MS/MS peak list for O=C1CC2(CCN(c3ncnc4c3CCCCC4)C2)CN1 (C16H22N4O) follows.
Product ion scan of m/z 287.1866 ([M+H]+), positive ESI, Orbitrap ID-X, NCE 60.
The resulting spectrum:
<pre>
79.0541, 5%
80.0493, 4%
81.0696, 3%
82.0649, 4%
84.0806, 6%
96.0805, 4%
122.0962, 13%
124.0754, 6%
132.0805, 5%
148.0866, 8%
149.1072, 21%
160.0867, 4%
161.0947, 4%
162.1023, 4%
164.1180, 32%
176.1181, 88%
202.1335, 11%
214.1337, 4%
228.1495, 4%
287.1864, 100%
</pre>
